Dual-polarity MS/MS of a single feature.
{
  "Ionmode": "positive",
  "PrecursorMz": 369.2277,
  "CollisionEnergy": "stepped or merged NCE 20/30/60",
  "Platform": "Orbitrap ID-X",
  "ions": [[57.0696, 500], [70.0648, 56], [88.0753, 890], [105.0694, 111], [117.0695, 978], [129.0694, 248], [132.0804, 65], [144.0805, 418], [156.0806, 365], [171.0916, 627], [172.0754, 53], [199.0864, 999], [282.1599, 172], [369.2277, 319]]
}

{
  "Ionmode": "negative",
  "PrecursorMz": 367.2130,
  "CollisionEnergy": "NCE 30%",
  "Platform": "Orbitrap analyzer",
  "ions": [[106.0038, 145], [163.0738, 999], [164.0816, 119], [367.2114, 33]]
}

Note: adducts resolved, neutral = 368.2204 from 369.2277 as [M+H]+; 368.2203 from 367.2130 as [M-H]-.
Formula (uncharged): C21H28N4O2. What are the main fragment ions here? from the [M+H]+ precursor, 171.0916 C11H11N2+, 144.0805 C10H10N+, 117.0695 C9H9+, 88.0753 C4H10NO+, 57.0696 C4H9+. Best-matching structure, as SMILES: Cc1ccc(C(CNc2oc(C(C)(C)C)nc2C#N)N2CCOCC2)cc1.
